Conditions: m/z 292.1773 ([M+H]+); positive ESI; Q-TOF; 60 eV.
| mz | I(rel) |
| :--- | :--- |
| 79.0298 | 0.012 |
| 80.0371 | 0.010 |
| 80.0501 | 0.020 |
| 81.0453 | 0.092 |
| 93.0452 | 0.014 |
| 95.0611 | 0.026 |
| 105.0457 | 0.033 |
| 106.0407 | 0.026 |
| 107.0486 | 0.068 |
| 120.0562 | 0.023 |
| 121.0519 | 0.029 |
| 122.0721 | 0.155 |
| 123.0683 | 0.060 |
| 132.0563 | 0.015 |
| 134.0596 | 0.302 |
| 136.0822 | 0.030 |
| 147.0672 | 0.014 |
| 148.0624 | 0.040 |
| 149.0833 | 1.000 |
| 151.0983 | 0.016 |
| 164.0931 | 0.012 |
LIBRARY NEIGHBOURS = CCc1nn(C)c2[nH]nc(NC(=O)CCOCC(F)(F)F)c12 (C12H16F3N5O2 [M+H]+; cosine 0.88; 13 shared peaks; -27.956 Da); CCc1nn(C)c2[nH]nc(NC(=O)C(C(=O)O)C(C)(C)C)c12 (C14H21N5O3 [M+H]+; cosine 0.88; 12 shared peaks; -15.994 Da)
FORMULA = C14H21N5O2
PRECURSOR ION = C14H22N5O2+
FRAGMENTS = 149.0833 C7H9N4+; 148.0624 C6H6N5+; 123.0683 C5H7N4+; 107.0486 C7H7O+
RDBE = 7
SMILES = CCc1nn(C)c2[nH]nc(NC(=O)C3CCCOC3C)c12
NAME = (2S,3S)-N-{4-ethyl-6-methyl-1H,6H-[1,2]diazolo[3,4-c]pyrazol-3-yl}-2-methyloxane-3-carboxamide
